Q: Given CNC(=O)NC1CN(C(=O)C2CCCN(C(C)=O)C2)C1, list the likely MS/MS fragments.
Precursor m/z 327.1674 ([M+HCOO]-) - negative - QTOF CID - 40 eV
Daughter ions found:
<peaks>
peak(122.062, 8) = C7H8NO-
peak(127.089, 18) = C6H11N2O-
peak(182.129, 100) = C9H16N3O-
peak(224.138, 29)
peak(239.154, 10) = C11H19N4O2-
</peaks>
CCS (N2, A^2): 179.4
